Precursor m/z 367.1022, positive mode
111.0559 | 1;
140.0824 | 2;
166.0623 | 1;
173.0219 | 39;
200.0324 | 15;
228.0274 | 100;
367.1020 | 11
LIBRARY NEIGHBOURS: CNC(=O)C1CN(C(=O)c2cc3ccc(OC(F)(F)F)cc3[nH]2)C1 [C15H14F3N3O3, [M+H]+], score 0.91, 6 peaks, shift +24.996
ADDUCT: [M+H]+
FORMULA: C16H13F3N4O3
FRAGMENTS: 228.0274 C10H5F3NO2+; 200.0324 C9H5F3NO+
SMILES: O=C(NCc1nnc(C2CC2)o1)c1cc2ccc(OC(F)(F)F)cc2[nH]1
NAME: N-[(5-cyclopropyl-1,3,4-oxadiazol-2-yl)methyl]-6-(trifluoromethoxy)-1H-indole-2-carboxamide
INSTRUMENT: Bruker timsTOF Pro 2
COLLISION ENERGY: stepped 20/40/60 eV
CCS: 187.7
